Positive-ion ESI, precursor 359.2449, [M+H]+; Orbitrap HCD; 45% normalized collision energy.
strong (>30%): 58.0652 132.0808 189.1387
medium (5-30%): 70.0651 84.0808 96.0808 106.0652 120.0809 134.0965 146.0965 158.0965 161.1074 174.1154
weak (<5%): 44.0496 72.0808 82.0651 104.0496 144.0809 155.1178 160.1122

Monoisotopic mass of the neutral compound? 358.2369. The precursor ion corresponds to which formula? C20H31N4O2+. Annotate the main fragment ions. 189.1387 C12H17N2+, 158.0965 C11H12N+, 146.0965 C10H12N+, 132.0808 C9H10N+, 58.0652 C3H8N+. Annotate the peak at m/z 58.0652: C3H8N+. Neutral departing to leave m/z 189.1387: C8H14N2O2. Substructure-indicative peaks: 84.0808 = tetrahydropyridinium (piperidine type). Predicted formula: C20H30N4O2. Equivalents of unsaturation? 8. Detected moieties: amide, tertiary amine, aniline nitrogen, benzene ring, piperidine. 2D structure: CC(=O)NC1CCCN(C(=O)CN2CCCN(c3ccccc3)CC2)C1.
